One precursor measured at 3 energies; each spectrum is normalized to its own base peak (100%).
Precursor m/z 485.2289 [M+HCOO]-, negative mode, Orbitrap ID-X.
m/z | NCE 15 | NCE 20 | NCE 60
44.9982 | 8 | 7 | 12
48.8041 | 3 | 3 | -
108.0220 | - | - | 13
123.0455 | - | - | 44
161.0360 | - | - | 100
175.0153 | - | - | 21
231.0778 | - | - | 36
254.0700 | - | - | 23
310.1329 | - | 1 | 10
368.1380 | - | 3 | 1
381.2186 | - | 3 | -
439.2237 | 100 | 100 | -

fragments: 439.2237 C25H31N2O5-, 254.0700 C14H10N2O3-, 231.0778 C12H11N2O3-, 123.0455 C7H7O2-, 108.0220 C6H4O2-
formula: C25H32N2O5
smiles: O=C(COc1cccc(OC)c1)Nc1ccc2c(c1)N(CCC(C)C)C(=O)C(C)(C)CO2
